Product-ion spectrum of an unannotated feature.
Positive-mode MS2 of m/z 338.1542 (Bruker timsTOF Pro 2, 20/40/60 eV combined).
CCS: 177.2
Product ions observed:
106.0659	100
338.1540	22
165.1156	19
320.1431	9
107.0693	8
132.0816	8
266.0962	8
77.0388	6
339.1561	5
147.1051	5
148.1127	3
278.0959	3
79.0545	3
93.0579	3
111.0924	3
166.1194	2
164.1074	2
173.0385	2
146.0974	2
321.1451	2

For [M+H]+ the neutral molecule weighs 338.1542 - 1.0073 = 337.1469.
10 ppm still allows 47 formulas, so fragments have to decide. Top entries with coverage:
C14H17F2N7O +2.0 ppm, 95%
C16H23N3O3S +2.7 ppm, 96%
C10H24N7O2PS +5.8 ppm, 96%
C9H20FN9O2S +7.3 ppm, 96%
Equal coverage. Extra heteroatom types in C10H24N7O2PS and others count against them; C16H23N3O3S stands (+2.7 ppm, RDBE 7).
Consistent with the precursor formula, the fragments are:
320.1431 C16H22N3O2S+, loss of water (H2O)
266.0962 C12H16N3O2S+, loss of C4H8O
165.1156 C10H15NO+, loss of C6H9N2O2S
147.1051 C10H13N+, loss of C6H11N2O3S
132.0816 C9H10N+, loss of C7H14N2O3S
106.0659 C7H8N+, loss of C9H16N2O3S
77.0388 C6H5+, loss of C10H19N3O3S; phenyl
In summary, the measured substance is CCC(O)CN(c1ccccc1)S(=O)(=O)c1c[nH]c(C(C)C)n1, of composition C16H23N3O3S.
